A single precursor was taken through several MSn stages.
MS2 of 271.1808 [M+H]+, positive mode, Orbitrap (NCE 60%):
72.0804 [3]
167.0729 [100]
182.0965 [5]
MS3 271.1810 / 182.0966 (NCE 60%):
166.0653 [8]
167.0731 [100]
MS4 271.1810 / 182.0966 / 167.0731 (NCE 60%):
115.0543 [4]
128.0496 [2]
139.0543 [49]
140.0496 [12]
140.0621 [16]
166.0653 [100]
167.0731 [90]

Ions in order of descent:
C17H23N2O+, minus C4H11NO gives C13H12N+, minus CH3 gives C12H9N+
{"formula": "C17H22N2O", "smiles": "CN(C)CCOC(C)(c1ccccc1)c1ccccn1", "name": "UNII-WC177DTO9Q"}
